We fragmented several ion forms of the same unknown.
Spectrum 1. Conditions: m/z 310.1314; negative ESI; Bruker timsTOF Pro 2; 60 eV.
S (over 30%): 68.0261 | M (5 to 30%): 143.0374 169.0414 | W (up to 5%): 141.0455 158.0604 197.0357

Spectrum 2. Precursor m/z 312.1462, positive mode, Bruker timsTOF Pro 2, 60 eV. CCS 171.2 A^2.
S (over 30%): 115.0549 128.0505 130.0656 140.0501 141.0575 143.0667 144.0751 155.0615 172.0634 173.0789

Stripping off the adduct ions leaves 311.1387 from 310.1314 as [M-H]-; 311.1389 from 312.1462 as [M+H]+.
What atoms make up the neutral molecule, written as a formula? C16H17N5O2. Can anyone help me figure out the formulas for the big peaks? from the [M-H]- precursor, 197.0357 C11H5N2O2-; 169.0414 C10H5N2O-; 158.0604 C10H8NO-; 68.0261 C2H2N3-. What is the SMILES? COc1cc(CNC(=O)C(C)n2cncn2)c2ccccc2n1.
